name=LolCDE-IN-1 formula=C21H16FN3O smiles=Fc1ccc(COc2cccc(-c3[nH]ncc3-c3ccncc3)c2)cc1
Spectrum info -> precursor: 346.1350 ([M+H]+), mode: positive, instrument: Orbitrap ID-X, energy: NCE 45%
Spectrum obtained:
(109.045,0.10) [C7H6F+] (208.087,0.26) [C13H10N3+] (209.095,0.39) (236.083,0.25) [C14H10N3O+] (237.090,1.00) [C14H11N3O+] (346.136,0.03) [C21H17FN3O+]
